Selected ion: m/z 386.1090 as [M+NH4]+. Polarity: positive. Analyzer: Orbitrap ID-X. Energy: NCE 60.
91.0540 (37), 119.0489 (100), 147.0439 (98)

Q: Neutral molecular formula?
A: C16H16O10
Q: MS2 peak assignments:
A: 147.0439 C9H7O2+; 119.0489 C8H7O+; 91.0540 C7H7+
Q: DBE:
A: 9
Q: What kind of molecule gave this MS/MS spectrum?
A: Cinnamic acids and derivatives / Hydroxycinnamic acids and derivatives
Q: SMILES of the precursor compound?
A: COC(=O)C(O)(CC(=O)O)C(OC(=O)C=Cc1ccc(O)cc1)C(=O)O
